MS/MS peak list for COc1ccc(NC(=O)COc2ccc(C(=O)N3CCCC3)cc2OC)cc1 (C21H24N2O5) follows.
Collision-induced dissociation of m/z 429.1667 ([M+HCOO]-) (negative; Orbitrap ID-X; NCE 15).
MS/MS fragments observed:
tall [over 30%]:
44.9976 383.1613 [C21H23N2O5-]
medium [5 to 30%]:
220.0974 [C12H14NO3-] 323.1394 [C19H19N2O3-]
